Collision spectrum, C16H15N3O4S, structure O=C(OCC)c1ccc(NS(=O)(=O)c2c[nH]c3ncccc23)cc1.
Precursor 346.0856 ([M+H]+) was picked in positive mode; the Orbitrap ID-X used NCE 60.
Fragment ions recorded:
over 30%: 118.0522 [C7H6N2+],120.0440 [C7H6NO+]
5 to 30%: 67.0413,94.0522,133.0393,137.0468 [C7H7NO2+]
up to 5%: 91.0413 [C6H5N+],92.0491 [C6H6N+],117.0443 [C7H5N2+],181.0065 [C7H5N2O2S+]
